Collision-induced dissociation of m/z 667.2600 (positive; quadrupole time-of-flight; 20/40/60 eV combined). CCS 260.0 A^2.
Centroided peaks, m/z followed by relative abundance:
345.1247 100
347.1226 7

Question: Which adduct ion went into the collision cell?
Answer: [2M+Na]+
Question: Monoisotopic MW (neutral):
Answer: 322.1351
Question: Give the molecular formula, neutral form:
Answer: C16H22N2O3S
